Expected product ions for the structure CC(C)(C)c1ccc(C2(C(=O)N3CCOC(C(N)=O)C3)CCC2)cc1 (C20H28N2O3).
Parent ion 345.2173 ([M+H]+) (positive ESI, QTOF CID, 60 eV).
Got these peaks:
- 159.1176 -> 100
- 147.1173 -> 3
- 144.0941 -> 59
- 143.0867 -> 2
- 131.0863 -> 6
- 129.0705 -> 24
- 128.0625 -> 3
- 119.0860 -> 2
- 117.0703 -> 3
- 105.0700 -> 5
- 91.0544 -> 3
Collision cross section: 183.2
